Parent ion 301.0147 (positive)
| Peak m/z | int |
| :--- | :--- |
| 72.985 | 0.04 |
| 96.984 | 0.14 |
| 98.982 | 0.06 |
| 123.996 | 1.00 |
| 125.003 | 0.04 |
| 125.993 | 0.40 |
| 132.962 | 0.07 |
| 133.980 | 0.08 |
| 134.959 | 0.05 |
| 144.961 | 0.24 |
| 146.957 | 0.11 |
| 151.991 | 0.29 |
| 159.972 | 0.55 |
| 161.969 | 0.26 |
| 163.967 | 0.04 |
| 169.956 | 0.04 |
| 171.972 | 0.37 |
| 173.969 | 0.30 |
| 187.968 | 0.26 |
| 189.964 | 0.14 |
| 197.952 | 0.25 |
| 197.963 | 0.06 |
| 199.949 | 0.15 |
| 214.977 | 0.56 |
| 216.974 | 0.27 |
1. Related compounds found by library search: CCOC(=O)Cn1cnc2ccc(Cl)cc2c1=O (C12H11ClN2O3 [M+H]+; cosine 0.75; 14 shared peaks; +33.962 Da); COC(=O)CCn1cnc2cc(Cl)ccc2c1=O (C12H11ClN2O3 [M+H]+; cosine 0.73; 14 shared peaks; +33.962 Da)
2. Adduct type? [M+H]+
3. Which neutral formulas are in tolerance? C7H7ClF2N4O5 (+0.4 ppm), C15H5FO6 (+1.4 ppm), C12H10Cl2N2O3 (+1.9 ppm), C10H6ClFN4O4 (+4.2 ppm), C7H12ClF3O5S (+9.4 ppm); 77 CHNOPSFCl formulas within 10 ppm
4. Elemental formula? C12H10Cl2N2O3
5. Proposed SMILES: COC(=O)CCn1cnc2c(Cl)cc(Cl)cc2c1=O
6. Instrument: Bruker timsTOF Pro 2
7. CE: 60 eV
8. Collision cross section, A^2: 160.7
